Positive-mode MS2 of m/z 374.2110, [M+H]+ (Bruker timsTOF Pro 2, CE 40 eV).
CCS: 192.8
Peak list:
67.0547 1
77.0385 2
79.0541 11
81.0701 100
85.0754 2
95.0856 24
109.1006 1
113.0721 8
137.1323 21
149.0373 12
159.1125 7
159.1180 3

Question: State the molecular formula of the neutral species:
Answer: C17H31N3O4S
Question: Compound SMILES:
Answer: CCOC(=O)N1CCN(S(=O)(=O)NC2CC3CCC2(C)C3(C)C)CC1
